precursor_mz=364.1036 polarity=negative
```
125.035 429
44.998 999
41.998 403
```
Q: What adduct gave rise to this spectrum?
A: [M+Cl]-
Q: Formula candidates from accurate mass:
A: C18H17F2N3O (+0.7 ppm), C13H29ClNO2PS (-1.0 ppm), C14H29Cl2NOS (-1.5 ppm); 25 CHNOPSFCl formulas within 5 ppm
Q: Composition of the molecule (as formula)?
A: C18H17F2N3O
Q: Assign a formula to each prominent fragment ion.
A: 41.998 CNO-
Q: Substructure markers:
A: 41.998 = cyanate
Q: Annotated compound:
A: 3,4-DIFLUORO-N-{[1-(PROPAN-2-YL)-1H-INDAZOL-3-YL]METHYL}BENZAMIDE
Q: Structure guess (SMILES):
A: C(=O)(NCc1nn(C(C)C)c2ccccc12)c1ccc(F)c(F)c1
Q: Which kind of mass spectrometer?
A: Orbitrap ID-X
Q: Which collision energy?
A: NCE 60%
